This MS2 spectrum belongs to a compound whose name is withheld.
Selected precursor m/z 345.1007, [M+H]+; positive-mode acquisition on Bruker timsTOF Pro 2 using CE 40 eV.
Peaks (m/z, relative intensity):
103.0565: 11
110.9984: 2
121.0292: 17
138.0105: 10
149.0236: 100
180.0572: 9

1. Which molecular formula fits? C18H17ClN2O3
2. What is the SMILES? O=C(NC1CCN(c2cccc(Cl)c2)C1)c1cccc2c1OCO2
